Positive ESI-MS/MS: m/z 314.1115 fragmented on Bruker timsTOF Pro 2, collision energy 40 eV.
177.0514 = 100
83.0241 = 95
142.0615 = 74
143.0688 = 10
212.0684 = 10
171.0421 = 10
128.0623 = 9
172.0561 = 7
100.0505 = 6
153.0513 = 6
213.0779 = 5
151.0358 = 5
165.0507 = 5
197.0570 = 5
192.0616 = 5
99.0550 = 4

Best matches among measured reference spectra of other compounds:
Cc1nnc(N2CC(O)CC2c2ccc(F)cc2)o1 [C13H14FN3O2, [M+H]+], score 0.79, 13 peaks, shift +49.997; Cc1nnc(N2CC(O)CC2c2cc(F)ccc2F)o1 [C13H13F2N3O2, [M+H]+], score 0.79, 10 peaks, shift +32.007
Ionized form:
[M+H]+
Formulas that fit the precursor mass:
C14H14F3N3O2 (+1.3 ppm), C11H24ClN3OS2 (-2.3 ppm), C13H19ClF3NO2 (-4.5 ppm), C13H20N3O2PS (+9.1 ppm); 46 CHNOPSFCl formulas within 10 ppm
What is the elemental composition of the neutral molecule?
C14H14F3N3O2
Compound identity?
1-(5-methyl-1,3,4-oxadiazol-2-yl)-5-[3-(trifluoromethyl)phenyl]pyrrolidin-3-ol
Structure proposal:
Cc1nnc(N2CC(O)CC2c2cccc(C(F)(F)F)c2)o1
